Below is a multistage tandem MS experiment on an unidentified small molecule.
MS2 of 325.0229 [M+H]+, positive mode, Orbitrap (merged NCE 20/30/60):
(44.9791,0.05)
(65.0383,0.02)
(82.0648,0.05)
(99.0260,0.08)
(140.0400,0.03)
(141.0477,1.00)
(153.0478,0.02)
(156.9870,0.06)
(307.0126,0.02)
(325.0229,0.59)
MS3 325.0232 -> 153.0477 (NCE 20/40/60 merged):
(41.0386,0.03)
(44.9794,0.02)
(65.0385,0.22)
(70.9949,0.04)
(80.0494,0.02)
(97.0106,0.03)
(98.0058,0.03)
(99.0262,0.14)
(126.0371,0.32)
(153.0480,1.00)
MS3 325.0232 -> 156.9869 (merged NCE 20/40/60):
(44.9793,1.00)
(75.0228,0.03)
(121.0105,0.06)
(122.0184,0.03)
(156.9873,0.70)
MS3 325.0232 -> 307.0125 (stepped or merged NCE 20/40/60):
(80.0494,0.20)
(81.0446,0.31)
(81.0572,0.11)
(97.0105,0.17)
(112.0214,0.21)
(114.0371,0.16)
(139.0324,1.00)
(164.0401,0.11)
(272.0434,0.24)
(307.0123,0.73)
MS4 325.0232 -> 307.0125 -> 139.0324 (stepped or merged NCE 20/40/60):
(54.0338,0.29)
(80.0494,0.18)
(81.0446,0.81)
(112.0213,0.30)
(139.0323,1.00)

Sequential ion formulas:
C14H14ClN2OS2+ -(C7H5ClOS)-> C7H9N2S+
C14H14ClN2OS2+ -(C7H8N2OS)-> C7H6ClS+
C14H14ClN2OS2+ -(H2O)-> C14H12ClN2S2+ -(C8H5ClS)-> C6H7N2S+
1. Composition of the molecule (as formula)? C14H13ClN2OS2
2. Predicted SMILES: O=C(CSc1ccc(Cl)cc1)Nc1nc2c(s1)CCC2
